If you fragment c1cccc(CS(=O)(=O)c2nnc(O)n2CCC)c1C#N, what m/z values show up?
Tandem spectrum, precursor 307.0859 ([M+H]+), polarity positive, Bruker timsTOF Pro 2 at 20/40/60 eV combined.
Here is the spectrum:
        Mass    intensity
    116.0502          100
    201.0779           24
     89.0395           19
    265.0396           15
    307.0867           11
    243.1248            4
    158.0719            4
    174.0336            3
